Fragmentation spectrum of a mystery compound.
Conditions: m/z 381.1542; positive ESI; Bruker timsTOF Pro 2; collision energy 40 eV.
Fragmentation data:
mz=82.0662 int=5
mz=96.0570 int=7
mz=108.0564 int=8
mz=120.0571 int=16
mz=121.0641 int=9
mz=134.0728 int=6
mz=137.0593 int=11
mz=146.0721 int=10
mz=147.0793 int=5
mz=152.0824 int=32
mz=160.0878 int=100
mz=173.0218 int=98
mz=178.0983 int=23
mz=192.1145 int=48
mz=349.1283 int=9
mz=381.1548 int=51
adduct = [M+H]+
neutral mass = 380.1460
formula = C18H19F3N4O2
rdbe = 10
smiles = COC1CC(CNC(=O)c2cccc(C(F)F)c2F)N(c2ccncn2)C1
